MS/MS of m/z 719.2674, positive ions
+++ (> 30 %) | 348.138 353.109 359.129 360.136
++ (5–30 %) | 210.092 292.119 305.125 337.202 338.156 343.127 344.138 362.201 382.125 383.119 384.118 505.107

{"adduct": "[2M+H]+", "neutral_mass": "359.1304", "formula": "C18H21N3O3S", "smiles": "CCn1c2ccccc2c2cc(NC(=O)CN(C)S(C)(=O)=O)ccc21", "name": "N-(9-ethyl-9H-carbazol-3-yl)-2-(N-methylmethanesulfonamido)acetamide", "instrument": "Bruker timsTOF Pro 2", "collision_energy": "20/40/60 eV combined", "ccs": "249.2"}
